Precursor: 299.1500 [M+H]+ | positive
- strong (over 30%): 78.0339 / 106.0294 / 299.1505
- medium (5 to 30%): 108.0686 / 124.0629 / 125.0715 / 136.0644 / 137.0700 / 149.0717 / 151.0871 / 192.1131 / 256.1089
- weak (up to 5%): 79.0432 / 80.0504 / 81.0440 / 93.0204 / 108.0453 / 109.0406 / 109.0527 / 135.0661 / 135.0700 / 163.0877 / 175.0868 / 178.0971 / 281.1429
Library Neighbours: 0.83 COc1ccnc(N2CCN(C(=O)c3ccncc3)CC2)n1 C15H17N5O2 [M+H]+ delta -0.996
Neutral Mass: 298.1430
Formula: C16H18N4O2
Name: 1-(5-methoxypyridin-2-yl)-4-(pyridine-4-carbonyl)piperazine
Smiles: c1(C(=O)N2CCN(c3ccc(OC)cn3)CC2)ccncc1
Instrument: Bruker timsTOF Pro 2
Collision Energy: 20/40/60 eV combined
Ccs: 170.0
